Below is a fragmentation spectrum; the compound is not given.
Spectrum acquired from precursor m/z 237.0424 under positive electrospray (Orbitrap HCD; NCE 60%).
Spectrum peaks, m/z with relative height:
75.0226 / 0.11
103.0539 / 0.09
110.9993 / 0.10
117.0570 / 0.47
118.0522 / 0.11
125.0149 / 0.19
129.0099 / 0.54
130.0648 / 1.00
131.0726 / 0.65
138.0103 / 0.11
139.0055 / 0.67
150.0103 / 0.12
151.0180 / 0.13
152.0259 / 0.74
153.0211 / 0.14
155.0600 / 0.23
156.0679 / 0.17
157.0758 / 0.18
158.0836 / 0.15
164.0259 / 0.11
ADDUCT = [M+H]+
FORMULA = C11H9ClN2O2
SMILES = Cc1c(C(=O)O)cnn1-c1ccc(Cl)cc1
NAME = 1-(4-chlorophenyl)-5-methyl-1H-pyrazole-4-carboxylic acid
